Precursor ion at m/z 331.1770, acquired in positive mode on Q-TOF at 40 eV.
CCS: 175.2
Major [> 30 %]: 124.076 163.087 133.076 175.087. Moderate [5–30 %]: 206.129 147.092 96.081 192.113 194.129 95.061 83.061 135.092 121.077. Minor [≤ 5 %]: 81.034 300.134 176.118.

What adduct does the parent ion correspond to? [M+H]+. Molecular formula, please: C17H22N4O3. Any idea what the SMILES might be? C1(c2nccn2C)C(CNC(=O)Cc2ccco2)CCC(=O)N1C.
